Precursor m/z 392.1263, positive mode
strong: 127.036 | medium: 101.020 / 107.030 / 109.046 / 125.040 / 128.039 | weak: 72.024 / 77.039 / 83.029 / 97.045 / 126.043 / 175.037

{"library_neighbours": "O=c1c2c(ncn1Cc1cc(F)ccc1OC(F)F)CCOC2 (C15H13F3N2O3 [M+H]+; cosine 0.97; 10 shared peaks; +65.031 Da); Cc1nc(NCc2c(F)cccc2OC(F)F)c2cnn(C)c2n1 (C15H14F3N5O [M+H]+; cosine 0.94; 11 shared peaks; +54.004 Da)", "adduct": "[M+H]+", "candidate_formulas": "C16H20F3N3O3S (+3.3 ppm), C17H19FN5O3P (-4.9 ppm), C10H20ClF6N5O2 (-5.0 ppm), C20H23Cl2N3O (-7.1 ppm); 135 CHNOPSFCl formulas within 10 ppm", "formula": "C16H20F3N3O3S", "diagnostic_ions": "77.039 = phenyl", "smiles": "S(=O)(=O)(c1c(C)nn(Cc2cc(F)ccc2OC(F)F)c1C)N(C)CC", "instrument": "Bruker timsTOF Pro 2", "collision_energy": "60 eV", "ccs": "182.7"}
